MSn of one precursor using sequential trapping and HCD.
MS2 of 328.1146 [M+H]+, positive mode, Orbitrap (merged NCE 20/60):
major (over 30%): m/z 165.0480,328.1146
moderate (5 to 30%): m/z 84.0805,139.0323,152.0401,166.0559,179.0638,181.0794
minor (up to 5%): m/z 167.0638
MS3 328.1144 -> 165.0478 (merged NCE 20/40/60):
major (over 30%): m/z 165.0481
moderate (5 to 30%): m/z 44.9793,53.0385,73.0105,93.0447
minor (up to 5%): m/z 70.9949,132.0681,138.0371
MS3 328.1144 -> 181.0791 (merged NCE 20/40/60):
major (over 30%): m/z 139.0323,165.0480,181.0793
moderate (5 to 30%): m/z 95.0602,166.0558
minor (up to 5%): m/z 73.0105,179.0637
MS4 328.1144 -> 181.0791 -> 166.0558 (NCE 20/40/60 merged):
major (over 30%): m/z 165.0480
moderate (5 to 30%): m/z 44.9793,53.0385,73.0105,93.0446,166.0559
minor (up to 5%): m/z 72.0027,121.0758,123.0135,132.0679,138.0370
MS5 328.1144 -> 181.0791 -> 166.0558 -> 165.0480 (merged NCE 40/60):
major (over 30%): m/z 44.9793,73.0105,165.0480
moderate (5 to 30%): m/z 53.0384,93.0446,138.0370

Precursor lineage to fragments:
C14H22N3O2S2+ -(C6H13NO2S)-> C8H9N2S+
C14H22N3O2S2+ -(C5H9NO2S)-> C9H13N2S+ -(CH3)-> C8H10N2S+ -(H)-> C8H9N2S+
Question: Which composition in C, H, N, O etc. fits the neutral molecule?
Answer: C14H21N3O2S2
Question: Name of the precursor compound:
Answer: 1-{[2-METHYL-6-(PROPAN-2-YL)IMIDAZO[2,1-B][1,3]THIAZOL-5-YL]SULFONYL}PIPERIDINE
Question: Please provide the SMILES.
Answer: Cc1cn2c(S(=O)(=O)N3CCCCC3)c(C(C)C)nc2s1
